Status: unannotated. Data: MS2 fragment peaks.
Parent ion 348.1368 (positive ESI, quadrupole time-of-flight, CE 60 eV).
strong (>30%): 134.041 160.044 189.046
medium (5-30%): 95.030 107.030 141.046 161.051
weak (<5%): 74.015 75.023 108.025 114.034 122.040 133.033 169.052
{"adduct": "[M+H]+", "formula": "C17H18FN3O4", "smiles": "O=C(O)CN(C(=O)c1ccn(-c2ccc(F)cc2)n1)C1CCOCC1"}
